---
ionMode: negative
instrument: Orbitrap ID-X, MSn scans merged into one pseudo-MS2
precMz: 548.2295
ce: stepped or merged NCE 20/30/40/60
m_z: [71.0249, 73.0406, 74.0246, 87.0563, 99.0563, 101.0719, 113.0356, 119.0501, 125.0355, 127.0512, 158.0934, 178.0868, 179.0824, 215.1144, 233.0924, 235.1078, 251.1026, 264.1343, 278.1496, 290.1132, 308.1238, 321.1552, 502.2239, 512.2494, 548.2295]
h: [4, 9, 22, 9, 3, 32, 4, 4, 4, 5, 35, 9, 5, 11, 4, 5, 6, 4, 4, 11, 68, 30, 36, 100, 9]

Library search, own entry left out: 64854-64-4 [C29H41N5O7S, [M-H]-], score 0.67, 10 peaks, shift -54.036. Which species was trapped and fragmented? [M+Cl]-. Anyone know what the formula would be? C26H35N5O6. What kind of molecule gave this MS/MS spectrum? Carboxylic acids and derivatives / Amino acids, peptides, and analogues. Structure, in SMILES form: CC(NC(=O)C(N)Cc1ccc(O)cc1)C(=O)NCC(=O)N(C)C(Cc1ccccc1)C(=O)NCCO. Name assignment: DAMGO.
